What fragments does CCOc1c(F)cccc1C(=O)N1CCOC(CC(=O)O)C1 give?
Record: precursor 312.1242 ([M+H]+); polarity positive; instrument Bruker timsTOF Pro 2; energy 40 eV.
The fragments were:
strong (>30%): 139.0195 [C7H4FO2+]
medium (5-30%): 83.0296 [C5H4F+] 91.0543 [C7H7+] 111.0240 [C6H4FO+] 139.0559 [C8H8FO+] 149.0402 [C9H6FO+] 167.0509 [C9H8FO2+]
weak (<5%): 109.0452 [C7H6F+] 111.0613 [C7H8F+]
Collision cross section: 164.5
